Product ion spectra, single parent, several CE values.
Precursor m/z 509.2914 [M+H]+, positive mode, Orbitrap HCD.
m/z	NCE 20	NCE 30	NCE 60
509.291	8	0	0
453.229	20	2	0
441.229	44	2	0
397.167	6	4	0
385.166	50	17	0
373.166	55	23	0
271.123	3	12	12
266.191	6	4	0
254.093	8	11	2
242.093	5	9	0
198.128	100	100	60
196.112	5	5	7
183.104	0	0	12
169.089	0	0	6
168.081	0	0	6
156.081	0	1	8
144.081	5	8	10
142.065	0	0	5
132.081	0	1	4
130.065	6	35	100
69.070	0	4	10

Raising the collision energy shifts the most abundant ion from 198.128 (C14H16N+) to 130.065 (C9H8N+).
fragments	453.229 C28H29N4O2+; 441.229 C27H29N4O2+; 373.166 C22H21N4O2+; 254.093 C14H12N3O2+; 198.128 C14H16N+; 183.104 C13H13N+; 144.081 C10H10N+; 130.065 C9H8N+
formula	C32H36N4O2
class	Organoheterocyclic compounds > Indoles and derivatives > Pyrroloindoles
smiles	c1ccc2c(c1)NC1N3C(=O)C4CC5(C(C)(C)C=C)c6ccccc6NC5N4C(=O)C3CC21C(C)(C)C=C
name	Amauromine
